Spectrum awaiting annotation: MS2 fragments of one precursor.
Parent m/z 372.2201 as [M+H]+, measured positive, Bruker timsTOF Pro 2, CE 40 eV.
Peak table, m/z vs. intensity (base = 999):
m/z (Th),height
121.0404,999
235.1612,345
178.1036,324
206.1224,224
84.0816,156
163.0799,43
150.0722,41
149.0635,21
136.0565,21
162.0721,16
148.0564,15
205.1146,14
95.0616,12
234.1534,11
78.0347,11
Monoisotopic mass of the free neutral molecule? 371.2121. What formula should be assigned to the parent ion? C20H27FN5O+. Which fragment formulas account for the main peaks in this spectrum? 235.1612 C14H20FN2+; 206.1224 C12H15FN2+; 178.1036 C11H13FN+; 121.0404 C6H5N2O+; 84.0816 C5H10N+. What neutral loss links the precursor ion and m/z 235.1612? C6H7N3O. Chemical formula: C20H26FN5O. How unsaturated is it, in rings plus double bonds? 10. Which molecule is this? 3-{1-[2-(4-ethylpiperazin-1-yl)-5-fluorophenyl]ethyl}-1-(pyridin-3-yl)urea. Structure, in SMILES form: CCN1CCN(c2ccc(F)cc2C(C)NC(=O)Nc2cccnc2)CC1.
